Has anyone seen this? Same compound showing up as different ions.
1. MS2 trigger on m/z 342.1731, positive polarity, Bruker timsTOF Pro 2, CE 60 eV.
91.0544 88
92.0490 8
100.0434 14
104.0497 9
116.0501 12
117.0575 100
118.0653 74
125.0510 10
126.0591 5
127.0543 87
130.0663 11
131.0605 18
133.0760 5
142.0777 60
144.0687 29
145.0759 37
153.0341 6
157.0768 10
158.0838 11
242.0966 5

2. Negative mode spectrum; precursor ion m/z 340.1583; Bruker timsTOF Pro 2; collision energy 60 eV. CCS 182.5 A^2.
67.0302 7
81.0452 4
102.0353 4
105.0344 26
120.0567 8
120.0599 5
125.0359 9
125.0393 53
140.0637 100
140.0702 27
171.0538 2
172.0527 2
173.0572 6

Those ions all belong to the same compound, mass 341.1658 from 342.1731 as [M+H]+; 341.1656 from 340.1583 as [M-H]-.
Top-ranked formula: C18H20FN5O
Assigned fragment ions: from the [M-H]- precursor, 140.0637 C6H7FN3-, 120.0567 C6H6N3-, 105.0344 C7H5O-, 102.0353 C7H4N-
What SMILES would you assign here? CCc1ncnc(NC2CC(=O)N(C3CC3)C2c2cccnc2)c1F
What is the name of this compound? (4R,5S)-1-cyclopropyl-4-[(6-ethyl-5-fluoropyrimidin-4-yl)amino]-5-(pyridin-3-yl)pyrrolidin-2-one
